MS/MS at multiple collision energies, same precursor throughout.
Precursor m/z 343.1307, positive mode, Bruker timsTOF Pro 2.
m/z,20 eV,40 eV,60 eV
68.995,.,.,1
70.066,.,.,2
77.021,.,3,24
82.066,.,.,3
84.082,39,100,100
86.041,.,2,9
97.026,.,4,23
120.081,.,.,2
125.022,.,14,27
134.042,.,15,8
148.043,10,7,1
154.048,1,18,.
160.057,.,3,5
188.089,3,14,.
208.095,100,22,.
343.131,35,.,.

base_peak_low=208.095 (C9H13F3NO+); base_peak_high=84.082 (C5H10N+)
- Which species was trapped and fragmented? [M+H]+
- Annotate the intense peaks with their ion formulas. 208.095 C9H13F3NO+; 154.048 C5H7F3NO+; 148.043 C5H10NO2S+; 134.042 C5H6F2NO+; 125.022 C4H4F3O+; 97.026 C3H4F3+; 84.082 C5H10N+; 77.021 C3H3F2+
- Best-fit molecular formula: C13H21F3N2O3S
- Any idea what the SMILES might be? O=C(CCC(F)(F)F)N1CCC(S(=O)(=O)N2CCCC2)CC1
